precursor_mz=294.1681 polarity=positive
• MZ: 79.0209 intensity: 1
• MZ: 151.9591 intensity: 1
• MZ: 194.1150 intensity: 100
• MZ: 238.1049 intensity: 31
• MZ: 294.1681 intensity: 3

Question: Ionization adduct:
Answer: [M+Na]+
Question: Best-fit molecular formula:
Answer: C14H25NO4
Question: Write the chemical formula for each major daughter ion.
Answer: 238.1049 C10H17NNaO4+; 194.1150 C9H17NNaO2+
Question: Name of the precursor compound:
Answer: trans-Ethyl 2-((tert-butoxycarbonyl)amino)cyclohexanecarboxylate
Question: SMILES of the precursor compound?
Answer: CCOC(=O)C1CCCCC1NC(=O)OC(C)(C)C
Question: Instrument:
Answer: Orbitrap ID-X
Question: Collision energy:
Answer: NCE 30
